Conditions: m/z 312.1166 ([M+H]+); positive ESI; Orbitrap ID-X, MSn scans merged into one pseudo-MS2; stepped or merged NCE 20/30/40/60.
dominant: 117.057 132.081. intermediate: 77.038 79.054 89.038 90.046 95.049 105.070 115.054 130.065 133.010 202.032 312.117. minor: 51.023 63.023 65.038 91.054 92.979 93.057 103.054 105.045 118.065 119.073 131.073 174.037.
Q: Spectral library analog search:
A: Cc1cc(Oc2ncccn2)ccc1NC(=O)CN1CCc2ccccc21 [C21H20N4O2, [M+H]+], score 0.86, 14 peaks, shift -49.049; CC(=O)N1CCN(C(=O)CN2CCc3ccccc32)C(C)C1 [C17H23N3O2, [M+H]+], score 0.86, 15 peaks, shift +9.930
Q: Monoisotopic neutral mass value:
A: 311.1092
Q: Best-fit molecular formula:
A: C17H17N3OS
Q: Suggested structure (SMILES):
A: Cc1sc(NC(=O)CN2CCc3ccccc32)c(C#N)c1C
